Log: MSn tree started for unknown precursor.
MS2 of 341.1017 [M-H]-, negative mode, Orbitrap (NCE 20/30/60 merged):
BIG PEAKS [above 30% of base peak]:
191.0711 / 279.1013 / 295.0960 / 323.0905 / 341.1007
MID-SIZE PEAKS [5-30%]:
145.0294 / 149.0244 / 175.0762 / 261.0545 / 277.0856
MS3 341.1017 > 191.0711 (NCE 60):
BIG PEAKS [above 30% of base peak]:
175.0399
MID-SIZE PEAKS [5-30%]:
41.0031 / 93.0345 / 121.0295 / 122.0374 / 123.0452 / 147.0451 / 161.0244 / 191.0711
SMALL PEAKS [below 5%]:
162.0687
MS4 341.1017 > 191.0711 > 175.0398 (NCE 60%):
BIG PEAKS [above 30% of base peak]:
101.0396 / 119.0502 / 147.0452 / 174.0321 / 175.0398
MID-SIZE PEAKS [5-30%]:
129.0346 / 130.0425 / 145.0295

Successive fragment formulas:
C19H17O6- -(C8H6O3)-> C11H11O3- -(CH4)-> C10H7O3-
Which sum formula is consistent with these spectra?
C19H18O6
Compound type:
Benzenoids / Tetralins
2D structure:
CC1CC(=O)C2=C(C1)C1OC1C1(O)C2C(=O)c2cccc(O)c2C1O
Predominant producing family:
Streptomycetaceae
